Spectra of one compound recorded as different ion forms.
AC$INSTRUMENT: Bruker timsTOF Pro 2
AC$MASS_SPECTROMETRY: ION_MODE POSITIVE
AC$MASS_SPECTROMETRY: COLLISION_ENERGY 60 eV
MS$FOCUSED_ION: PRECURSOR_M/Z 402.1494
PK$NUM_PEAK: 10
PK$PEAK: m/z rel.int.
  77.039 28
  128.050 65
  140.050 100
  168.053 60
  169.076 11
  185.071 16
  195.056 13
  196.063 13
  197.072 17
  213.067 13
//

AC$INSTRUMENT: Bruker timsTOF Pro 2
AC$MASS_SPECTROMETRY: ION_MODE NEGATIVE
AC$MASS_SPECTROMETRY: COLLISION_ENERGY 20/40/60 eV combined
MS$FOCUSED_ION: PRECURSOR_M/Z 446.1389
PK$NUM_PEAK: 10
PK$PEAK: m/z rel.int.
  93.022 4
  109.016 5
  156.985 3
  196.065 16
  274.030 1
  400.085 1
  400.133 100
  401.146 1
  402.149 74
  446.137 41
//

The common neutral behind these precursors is 401.1421 from 402.1494 as [M+H]+; 401.1407 from 446.1389 as [M+HCOO]-.
FORMULA	C20H23N3O4S
FRAGMENTS	from the [M+HCOO]- precursor, 402.149 C20H24N3O4S-, 400.133 C20H22N3O4S-
SMILES	CCCC1(CO)CCN(S(=O)(=O)c2cnc3onc(-c4ccccc4)c3c2)C1
NAME	[1-({3-phenyl-[1,2]oxazolo[5,4-b]pyridin-5-yl}sulfonyl)-3-propylpyrrolidin-3-yl]methanol
